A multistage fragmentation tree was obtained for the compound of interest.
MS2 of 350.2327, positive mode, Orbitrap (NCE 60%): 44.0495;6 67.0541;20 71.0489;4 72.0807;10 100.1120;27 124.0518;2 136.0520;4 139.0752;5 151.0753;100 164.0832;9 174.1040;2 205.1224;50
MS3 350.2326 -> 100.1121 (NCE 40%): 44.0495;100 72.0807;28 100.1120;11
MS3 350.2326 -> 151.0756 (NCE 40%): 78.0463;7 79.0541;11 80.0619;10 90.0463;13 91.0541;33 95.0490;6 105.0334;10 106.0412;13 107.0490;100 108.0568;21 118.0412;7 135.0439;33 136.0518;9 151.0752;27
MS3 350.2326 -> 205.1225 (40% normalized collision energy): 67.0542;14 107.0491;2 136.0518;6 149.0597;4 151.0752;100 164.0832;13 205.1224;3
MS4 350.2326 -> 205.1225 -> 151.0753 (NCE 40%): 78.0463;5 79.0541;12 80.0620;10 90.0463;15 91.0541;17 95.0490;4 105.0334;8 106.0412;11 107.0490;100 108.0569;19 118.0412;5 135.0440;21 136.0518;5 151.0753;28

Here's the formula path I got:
C20H32NO4+ -(C14H18O4)-> C6H14N+
C20H32NO4+ -(C11H21NO2)-> C9H11O2+
C20H32NO4+ -(C7H15NO2)-> C13H17O2+ -(C4H6)-> C9H11O2+
ADDUCT: [M+H]+
FORMULA: C20H31NO4
SMILES: CCN(CC)CCOC(=O)C1(c2ccc(OC)c(OC)c2)CCCC1
